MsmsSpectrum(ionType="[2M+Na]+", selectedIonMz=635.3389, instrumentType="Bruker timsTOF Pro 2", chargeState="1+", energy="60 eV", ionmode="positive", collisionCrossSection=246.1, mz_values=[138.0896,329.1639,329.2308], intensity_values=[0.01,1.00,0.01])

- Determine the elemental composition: C17H23FN2O2
- Major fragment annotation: 329.1639 C17H23FN2NaO2+
- IHD? 7
- Contained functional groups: alcohol, urea, benzene ring, piperidine, aryl fluoride
- What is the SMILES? CC1CC(O)CN(C(=O)NC2CC(c3ccc(F)cc3)C2)C1
